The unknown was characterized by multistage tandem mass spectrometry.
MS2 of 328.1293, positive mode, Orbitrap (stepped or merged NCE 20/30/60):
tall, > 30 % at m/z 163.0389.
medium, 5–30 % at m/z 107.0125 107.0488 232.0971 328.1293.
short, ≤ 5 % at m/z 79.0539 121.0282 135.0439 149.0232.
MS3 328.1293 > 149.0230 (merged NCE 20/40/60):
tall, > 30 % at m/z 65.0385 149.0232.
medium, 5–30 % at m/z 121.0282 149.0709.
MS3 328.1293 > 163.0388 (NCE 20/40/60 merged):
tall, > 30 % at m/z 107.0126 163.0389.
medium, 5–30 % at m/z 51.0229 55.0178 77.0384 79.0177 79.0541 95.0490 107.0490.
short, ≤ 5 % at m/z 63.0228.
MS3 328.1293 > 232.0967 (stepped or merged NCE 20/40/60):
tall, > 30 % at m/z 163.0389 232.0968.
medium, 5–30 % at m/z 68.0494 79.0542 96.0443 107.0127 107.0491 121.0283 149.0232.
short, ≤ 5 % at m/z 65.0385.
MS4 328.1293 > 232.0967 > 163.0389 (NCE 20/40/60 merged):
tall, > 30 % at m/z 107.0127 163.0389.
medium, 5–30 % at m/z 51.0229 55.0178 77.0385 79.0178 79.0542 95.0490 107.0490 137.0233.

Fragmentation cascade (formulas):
C17H18N3O4+ -(C9H13N3O)-> C8H5O3+
C17H18N3O4+ -(C8H11N3O)-> C9H7O3+
C17H18N3O4+ -(C4H4N2O)-> C13H14NO3+ -(C4H7N)-> C9H7O3+
ADDUCT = [M+H]+
FORMULA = C17H17N3O4
SMILES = O=C(c1cccc2c1OCCO2)N1CCC(Oc2cnccn2)C1
